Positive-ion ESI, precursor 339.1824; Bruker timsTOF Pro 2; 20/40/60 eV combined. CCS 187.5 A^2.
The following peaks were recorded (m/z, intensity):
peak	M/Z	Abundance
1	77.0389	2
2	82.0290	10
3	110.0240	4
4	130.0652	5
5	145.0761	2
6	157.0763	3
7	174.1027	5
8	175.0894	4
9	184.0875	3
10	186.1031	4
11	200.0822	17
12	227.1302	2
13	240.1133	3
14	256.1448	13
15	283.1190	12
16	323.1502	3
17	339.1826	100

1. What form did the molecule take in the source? [M+H]+
2. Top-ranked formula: C19H22N4O2
3. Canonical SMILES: Cc1cc(C(=O)Nc2c(C)c(C(C)(C)C)nn2-c2ccccc2)on1
4. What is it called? N-(3-tert-butyl-4-methyl-1-phenyl-1H-pyrazol-5-yl)-3-methyl-1,2-oxazole-5-carboxamide
